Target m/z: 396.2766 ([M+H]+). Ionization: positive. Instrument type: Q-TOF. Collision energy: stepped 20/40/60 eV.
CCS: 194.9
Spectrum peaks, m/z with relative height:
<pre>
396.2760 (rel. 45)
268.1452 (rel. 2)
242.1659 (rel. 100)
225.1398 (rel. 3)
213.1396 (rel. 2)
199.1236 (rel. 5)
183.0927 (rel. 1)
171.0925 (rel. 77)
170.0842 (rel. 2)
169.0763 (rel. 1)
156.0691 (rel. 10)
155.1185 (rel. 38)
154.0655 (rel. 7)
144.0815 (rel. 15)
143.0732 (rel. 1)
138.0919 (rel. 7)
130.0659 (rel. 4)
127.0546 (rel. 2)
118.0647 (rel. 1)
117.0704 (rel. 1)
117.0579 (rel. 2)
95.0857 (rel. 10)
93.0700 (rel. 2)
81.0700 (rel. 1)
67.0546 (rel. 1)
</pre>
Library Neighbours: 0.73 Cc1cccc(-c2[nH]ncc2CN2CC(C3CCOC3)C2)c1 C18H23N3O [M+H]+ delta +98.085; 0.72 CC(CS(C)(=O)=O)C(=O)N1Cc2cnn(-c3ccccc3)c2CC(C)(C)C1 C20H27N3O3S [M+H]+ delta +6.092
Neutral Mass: 395.2685
Formula: C23H33N5O
Smiles: CC1(C)Cc2c(cnn2-c2ccccc2)CN(C(=O)NCCC2CCC(N)C2)C1
